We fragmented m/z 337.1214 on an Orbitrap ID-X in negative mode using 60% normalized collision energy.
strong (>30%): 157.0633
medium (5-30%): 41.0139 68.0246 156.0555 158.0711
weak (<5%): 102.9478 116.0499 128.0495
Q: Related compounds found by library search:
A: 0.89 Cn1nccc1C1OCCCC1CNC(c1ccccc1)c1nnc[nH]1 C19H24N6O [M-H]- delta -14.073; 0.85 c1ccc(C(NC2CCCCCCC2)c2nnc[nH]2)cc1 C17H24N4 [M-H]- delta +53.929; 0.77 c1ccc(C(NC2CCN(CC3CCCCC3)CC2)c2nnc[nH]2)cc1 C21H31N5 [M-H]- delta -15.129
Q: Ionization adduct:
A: [M-H]-
Q: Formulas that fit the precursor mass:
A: C9H16F6N6O (-0.9 ppm), C19H18F4O (-2.1 ppm), C15H24ClFO5 (-2.8 ppm), C14H21F3N2O2S (+3.2 ppm), C19H19ClN4 (-3.4 ppm); 35 CHNOPSFCl formulas within 5 ppm
Q: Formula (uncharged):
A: C19H19ClN4
Q: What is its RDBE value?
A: 12
Q: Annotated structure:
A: Clc1cccc(C2(CNC(c3ccccc3)c3ncn[nH]3)CC2)c1
